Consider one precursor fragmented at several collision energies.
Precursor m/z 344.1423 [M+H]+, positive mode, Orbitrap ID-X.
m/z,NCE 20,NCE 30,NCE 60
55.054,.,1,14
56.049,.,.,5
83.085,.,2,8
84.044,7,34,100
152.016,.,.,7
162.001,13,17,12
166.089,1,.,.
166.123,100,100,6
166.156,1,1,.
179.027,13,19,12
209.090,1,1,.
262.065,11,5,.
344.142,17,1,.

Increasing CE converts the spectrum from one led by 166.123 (C10H16NO+) to one led by 84.044 (C4H6NO+).
{"fragments": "262.065 C12H12N3O2S+, 179.027 C8H7N2OS+, 166.123 C10H16NO+, 162.001 C8H4NOS+, 84.044 C4H6NO+, 55.054 C4H7+", "formula": "C18H21N3O2S", "smiles": "c1(C(=O)NC2CC(=O)N(C3CCCCC3)C2)cnc2ccsc2c1"}
